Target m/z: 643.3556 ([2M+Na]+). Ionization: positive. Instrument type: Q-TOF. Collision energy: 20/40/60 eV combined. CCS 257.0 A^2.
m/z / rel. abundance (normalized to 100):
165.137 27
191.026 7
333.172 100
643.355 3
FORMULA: C15H26N4OS
PRECURSOR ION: C30H52N8NaO2S2+
FRAGMENTS: 333.172 C15H26N4NaOS+; 191.026 C7H8N2NaOS+; 165.137 C8H18N2Na+
GROUPS: tertiary amine, urea, thiazole
SMILES: Cc1nc(CNC(=O)N(C)CC2(N(C)C)CCC2)sc1C
NAME: 1-[(4,5-dimethyl-1,3-thiazol-2-yl)methyl]-3-{[1-(dimethylamino)cyclobutyl]methyl}-3-methylurea
